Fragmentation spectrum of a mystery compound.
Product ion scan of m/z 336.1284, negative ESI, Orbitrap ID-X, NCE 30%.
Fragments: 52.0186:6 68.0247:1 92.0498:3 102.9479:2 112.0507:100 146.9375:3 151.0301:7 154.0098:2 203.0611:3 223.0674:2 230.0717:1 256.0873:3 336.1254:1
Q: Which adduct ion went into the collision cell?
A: [M-H]-
Q: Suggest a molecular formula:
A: C15H17F2N5O2
Q: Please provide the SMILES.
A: COCc1cn(C2CCN(C(=O)Nc3c(F)cccc3F)C2)nn1
